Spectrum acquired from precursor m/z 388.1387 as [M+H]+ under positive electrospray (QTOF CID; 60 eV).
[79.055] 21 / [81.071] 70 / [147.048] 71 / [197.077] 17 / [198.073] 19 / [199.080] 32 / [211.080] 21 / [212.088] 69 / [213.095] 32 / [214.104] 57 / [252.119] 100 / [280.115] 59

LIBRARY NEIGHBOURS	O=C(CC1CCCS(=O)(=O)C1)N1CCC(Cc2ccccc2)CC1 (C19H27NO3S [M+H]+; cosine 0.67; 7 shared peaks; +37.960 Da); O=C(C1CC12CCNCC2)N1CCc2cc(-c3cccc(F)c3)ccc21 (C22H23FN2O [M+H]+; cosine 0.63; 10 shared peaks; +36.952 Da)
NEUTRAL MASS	387.1304
FORMULA	C21H22FNO3S
FRAGMENTS	252.119 C17H15FN+; 214.104 C14H13FN+; 212.088 C14H11FN+; 147.048 C6H11O2S+; 81.071 C6H9+
SMILES	O=C(CC1CCCS(=O)(=O)C1)N1CCc2cc(-c3cccc(F)c3)ccc21
